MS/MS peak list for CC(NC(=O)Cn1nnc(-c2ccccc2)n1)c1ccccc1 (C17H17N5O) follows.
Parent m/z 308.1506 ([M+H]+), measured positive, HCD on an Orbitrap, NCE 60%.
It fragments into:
pico 58.0285 intens. 6 = C2H4NO+; pico 68.0491 intens. 5 = C4H6N+; pico 79.0538 intens. 4 = C6H7+; pico 91.0539 intens. 16 = C7H7+; pico 100.0753 intens. 4; pico 104.0490 intens. 6 = C7H6N+; pico 105.0695 intens. 100 = C8H9+; pico 114.0910 intens. 6; pico 115.0538 intens. 6; pico 117.0695 intens. 27; pico 121.0643 intens. 5
